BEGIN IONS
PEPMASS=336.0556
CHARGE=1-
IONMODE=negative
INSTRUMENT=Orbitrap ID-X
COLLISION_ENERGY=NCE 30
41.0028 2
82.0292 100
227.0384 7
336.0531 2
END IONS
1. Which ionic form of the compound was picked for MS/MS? [M-H]-
2. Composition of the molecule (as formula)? C15H13ClFN3O3
3. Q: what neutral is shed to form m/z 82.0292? C11H8ClFN2O2
4. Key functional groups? amide; benzene ring; aryl fluoride; aryl chloride
5. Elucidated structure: c1cc(NC(=O)C2CN(C(=O)c3cc(C)on3)C2)cc(Cl)c1F
